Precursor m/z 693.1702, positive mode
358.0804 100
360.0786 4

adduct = [2M+Na]+
neutral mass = 335.0904
formula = C16H15F2N3OS
instrument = Bruker timsTOF Pro 2
collision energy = 40 eV
ccs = 242.6
